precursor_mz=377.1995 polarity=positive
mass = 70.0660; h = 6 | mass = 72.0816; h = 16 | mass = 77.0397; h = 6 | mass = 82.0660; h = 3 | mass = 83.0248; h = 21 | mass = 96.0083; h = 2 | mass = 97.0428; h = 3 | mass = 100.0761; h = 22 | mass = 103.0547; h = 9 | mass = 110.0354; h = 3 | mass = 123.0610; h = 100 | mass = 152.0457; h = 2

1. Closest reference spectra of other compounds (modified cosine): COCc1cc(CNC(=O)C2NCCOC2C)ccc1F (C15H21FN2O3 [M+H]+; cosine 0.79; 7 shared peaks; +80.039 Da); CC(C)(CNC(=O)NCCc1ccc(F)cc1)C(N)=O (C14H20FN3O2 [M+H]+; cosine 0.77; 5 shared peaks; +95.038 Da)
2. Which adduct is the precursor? [M+H]+
3. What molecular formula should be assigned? C19H25FN4O3
4. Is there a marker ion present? 100.0761 = methylene-morpholinium
5. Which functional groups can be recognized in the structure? urea, benzene ring, morpholine, aryl fluoride
6. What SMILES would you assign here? Cc1noc(C2CN(C(=O)NC(C)Cc3ccc(F)cc3C)CC(C)O2)n1
7. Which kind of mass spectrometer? Bruker timsTOF Pro 2
8. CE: 60 eV
9. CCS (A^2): 187.9
